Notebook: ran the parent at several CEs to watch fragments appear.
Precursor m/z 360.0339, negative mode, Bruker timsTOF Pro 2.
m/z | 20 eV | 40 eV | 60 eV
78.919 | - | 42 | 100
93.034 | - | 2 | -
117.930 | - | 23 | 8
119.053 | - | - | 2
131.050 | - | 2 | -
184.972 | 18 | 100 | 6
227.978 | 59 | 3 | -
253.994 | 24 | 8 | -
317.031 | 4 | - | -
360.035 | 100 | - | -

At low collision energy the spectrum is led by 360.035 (C16H15BrN3O2-); at high energy, 78.919 (Br-) takes over.
Question: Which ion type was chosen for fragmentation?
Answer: [M-H]-
Question: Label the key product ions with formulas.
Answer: 253.994 C9H9BrN3O-, 227.978 C7H7BrN3O-, 184.972 C6H6BrN2-, 78.919 Br-
Question: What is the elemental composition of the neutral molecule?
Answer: C16H16BrN3O2
Question: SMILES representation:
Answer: O=C(NCC1Cc2ccccc2O1)c1[nH]nc(C2CC2)c1Br
